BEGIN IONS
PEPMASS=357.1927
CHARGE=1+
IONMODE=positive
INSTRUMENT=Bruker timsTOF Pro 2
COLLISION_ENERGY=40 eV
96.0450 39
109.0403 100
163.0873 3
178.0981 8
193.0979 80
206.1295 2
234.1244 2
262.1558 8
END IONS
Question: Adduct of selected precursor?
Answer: [M+H]+
Question: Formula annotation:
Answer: C19H24N4O3
Question: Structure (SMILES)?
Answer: Cc1c(C(=O)N2CCC(Oc3ccncc3)C2)cnn1C1CCOCC1
